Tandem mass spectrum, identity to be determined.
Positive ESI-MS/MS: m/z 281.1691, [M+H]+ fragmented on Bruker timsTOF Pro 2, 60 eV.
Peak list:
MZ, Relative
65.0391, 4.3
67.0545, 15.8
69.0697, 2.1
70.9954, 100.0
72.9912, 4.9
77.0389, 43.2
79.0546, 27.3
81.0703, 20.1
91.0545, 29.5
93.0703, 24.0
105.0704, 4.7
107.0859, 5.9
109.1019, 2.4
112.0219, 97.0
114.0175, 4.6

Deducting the [M+H]+ adduct from the precursor gives 281.1691 - 1.0073 = 280.1618 Da.
The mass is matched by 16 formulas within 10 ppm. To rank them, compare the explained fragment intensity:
C15H24N2OS +3.2 ppm, 98%
C8H21FN8S +8.7 ppm, 77%
C12H22F2N2O3 +7.0 ppm, 63%
C20H21F -3.2 ppm, 47%
C17H22F2O -7.3 ppm, 47%
Going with C15H24N2OS here - most fragments fit it, +3.2 ppm off, RDBE 5.
Working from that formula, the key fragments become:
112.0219 C5H6NS+, loss of C10H19NO
93.0703 C7H9+, loss of C8H16N2OS
91.0545 C7H7+, loss of C8H18N2OS
79.0546 C6H7+, loss of C9H18N2OS
77.0389 C6H5+, loss of C9H20N2OS
In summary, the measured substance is Cc1nc(CNC(=O)CCCC2CCCCC2)cs1, of composition C15H24N2OS.
